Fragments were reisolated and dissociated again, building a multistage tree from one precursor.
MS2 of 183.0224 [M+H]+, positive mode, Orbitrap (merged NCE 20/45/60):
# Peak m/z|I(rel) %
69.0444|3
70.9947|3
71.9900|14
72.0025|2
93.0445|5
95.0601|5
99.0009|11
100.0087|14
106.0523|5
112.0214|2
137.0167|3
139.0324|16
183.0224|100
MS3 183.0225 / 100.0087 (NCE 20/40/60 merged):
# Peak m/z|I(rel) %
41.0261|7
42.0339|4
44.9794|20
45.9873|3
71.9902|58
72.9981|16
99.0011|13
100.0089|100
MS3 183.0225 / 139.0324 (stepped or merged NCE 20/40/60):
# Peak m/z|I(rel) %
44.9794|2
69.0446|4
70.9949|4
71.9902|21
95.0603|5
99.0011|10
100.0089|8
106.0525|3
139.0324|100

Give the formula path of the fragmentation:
C7H7N2O2S+, minus CO2 gives C6H7N2S+
1. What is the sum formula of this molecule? C7H6N2O2S
2. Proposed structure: s1c(C(=O)O)c(C)n2ccnc12
